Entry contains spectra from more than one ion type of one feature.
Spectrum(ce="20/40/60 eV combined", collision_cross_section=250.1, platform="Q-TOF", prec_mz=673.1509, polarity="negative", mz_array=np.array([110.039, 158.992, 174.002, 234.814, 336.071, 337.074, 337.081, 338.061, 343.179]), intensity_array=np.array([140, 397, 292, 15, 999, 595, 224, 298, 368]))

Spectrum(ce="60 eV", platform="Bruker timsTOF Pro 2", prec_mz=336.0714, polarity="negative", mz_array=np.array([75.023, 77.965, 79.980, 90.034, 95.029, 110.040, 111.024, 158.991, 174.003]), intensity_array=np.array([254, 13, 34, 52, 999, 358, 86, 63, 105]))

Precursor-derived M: 337.0791 from 673.1509 as [2M-H]-, 337.0787 from 336.0714 as [M-H]-.
formula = C16H16FNO4S
fragments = from the [2M-H]- precursor, 336.071 C16H15FNO4S-
smiles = O=C(O)C(CCc1ccccc1)NS(=O)(=O)c1cccc(F)c1
name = (2S)-2-(3-fluorobenzenesulfonamido)-4-phenylbutanoic acid
